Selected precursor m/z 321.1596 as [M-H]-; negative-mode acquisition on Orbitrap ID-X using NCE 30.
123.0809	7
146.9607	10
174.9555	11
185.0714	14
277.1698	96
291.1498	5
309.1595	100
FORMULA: C20H22N2O2
SMILES: CCC12C=C(C(=O)O)n3c4c(c5ccccc53)CCN(CCC1)C42
NAME: Apovincaminic acid
